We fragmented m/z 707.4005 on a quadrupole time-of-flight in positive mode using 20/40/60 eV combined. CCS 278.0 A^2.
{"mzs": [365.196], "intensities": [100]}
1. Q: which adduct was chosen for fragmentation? [2M+Na]+
2. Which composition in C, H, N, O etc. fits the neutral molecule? C19H26N4O2
3. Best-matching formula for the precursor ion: C38H52N8NaO4+
